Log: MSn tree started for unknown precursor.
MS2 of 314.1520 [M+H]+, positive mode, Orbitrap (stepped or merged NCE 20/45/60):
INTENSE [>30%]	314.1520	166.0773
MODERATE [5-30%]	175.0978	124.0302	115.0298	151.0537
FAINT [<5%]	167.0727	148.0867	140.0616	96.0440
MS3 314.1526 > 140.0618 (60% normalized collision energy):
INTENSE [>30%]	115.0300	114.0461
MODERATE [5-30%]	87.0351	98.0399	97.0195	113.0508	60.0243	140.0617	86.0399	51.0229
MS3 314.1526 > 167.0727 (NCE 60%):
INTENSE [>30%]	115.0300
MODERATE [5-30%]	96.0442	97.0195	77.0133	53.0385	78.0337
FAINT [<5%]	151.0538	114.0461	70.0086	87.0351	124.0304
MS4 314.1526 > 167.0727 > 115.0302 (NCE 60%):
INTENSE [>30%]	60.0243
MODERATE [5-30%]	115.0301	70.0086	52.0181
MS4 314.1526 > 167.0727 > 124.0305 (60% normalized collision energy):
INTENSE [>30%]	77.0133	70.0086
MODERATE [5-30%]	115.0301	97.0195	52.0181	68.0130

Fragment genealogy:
C15H17FN7+ -(C9H10N4)-> C6H7FN3+
C15H17FN7+ -(C8H9N3)-> C7H8FN4+ -(C2H5N)-> C5H3FN3+
Question: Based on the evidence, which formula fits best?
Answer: C15H16FN7
Question: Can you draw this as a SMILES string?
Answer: Cc1cc(N2CCN(c3ncc(F)cn3)CC2)n2nccc2n1
